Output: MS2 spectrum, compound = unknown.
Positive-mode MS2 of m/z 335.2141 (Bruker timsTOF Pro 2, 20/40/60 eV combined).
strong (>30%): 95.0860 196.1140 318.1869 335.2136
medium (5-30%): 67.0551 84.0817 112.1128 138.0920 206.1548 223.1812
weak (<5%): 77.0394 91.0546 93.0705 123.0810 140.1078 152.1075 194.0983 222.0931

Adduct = [M+H]+
Formula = C19H27FN2O2
Smiles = NCC1CCC(C(=O)N2CCCC2COc2ccc(F)cc2)CC1
